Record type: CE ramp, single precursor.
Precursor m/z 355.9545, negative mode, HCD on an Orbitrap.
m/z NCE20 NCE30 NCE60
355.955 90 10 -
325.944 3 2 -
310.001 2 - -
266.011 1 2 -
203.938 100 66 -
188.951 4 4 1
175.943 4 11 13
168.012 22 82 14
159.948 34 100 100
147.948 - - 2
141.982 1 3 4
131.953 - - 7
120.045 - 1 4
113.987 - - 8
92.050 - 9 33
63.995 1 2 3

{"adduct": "[M-H]-", "fragments": "168.012 C7H6NO2S-, 92.050 C6H6N-", "formula": "C14H9Cl2NO4S", "name": "Dotinurad", "smiles": "O=C(c1cc(Cl)c(O)c(Cl)c1)N1CS(=O)(=O)c2ccccc21"}
